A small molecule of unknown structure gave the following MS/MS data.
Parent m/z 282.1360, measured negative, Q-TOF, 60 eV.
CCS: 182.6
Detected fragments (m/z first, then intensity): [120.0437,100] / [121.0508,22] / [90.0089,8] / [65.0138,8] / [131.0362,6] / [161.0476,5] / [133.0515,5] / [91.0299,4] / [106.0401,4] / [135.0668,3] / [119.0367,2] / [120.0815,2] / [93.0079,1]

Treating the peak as [M-H]- leaves a neutral of 282.1360 + 1.0073 = 283.1433 Da.
Filtering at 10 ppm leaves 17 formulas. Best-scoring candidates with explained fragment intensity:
C15H17N5O -0.1 ppm, 100%
C12H18FN5O2 -4.2 ppm, 100%
C14H21NO5 +4.6 ppm, 90%
C13H22N3O2P -6.0 ppm, 85%
C14H22ClN3O -6.6 ppm, 85%
Tied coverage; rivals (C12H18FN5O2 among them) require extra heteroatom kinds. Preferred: C15H17N5O, -0.1 ppm, RDBE 10.
Interpretation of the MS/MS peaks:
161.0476 C7H5N4O-, loss of C8H11N
133.0515 C6H5N4-, loss of C9H11NO
131.0362 C6H3N4-, loss of C9H13NO
106.0401 C5H4N3-, loss of C10H12N2O
91.0299 C5H3N2-, loss of C10H13N3O
90.0089 C4N3-, loss of C11H16N2O
Substructure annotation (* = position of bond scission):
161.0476 *C(=O)Cn1nc(C)c(C#N)c1N
133.0515 *Cn1nc(C)c(C#N)c1N
106.0401 *c1c(C#N)c(C)nn1*
The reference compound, Cc1ccc(C)c(NC(=O)Cn2nc(C)c(C#N)c2N)c1, has the formula C15H17N5O.
